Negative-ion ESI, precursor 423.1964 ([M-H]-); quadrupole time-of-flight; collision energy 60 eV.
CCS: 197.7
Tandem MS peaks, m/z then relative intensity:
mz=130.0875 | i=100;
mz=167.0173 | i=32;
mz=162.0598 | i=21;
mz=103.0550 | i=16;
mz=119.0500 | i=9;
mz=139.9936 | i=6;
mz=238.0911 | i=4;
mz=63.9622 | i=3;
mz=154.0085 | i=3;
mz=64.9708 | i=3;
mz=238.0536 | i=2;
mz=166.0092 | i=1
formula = C21H32N2O5S
smiles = C1CCCCCN1S(=O)(=O)c1ccc(CCC(=O)NC(CC(C)C)C(=O)O)cc1
